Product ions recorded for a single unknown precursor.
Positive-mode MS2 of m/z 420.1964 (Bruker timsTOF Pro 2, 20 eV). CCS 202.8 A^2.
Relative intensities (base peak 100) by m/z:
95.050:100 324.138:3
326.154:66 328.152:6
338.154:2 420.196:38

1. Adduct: [M+H]+
2. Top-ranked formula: C21H29N3O4S
3. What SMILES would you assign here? S(=O)(=O)(c1ccc2c(c1)CCCN2C(C)=O)N(CCN(C)C)Cc1ccc(C)o1
4. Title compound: 1-acetyl-N-[2-(dimethylamino)ethyl]-N-[(5-methylfuran-2-yl)methyl]-1,2,3,4-tetrahydroquinoline-6-sulfonamide
